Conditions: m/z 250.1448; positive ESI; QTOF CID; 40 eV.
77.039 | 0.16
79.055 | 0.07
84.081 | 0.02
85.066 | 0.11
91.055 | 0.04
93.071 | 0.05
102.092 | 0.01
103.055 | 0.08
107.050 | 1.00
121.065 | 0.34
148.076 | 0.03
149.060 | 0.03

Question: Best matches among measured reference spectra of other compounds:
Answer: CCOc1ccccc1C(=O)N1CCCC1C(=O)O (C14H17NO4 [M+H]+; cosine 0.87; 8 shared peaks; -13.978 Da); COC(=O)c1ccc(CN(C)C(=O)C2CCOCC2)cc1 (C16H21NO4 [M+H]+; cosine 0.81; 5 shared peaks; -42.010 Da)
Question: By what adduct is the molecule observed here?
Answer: [M+H]+
Question: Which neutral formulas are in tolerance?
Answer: C14H19NO3 (+4.1 ppm), C12H16FN5 (-5.8 ppm), C9H20ClN5O (+7.6 ppm), C11H23NO3S (-9.4 ppm); 8 CHNOPSFCl formulas within 10 ppm
Question: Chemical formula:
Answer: C14H19NO3
Question: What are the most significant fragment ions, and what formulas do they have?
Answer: 121.065 C8H9O+; 107.050 C7H7O+; 77.039 C6H5+
Question: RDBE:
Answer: 6
Question: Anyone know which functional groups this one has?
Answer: amide, phenol, benzene ring
Question: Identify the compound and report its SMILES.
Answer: CC1(NC(=O)CCc2ccccc2O)CCOC1
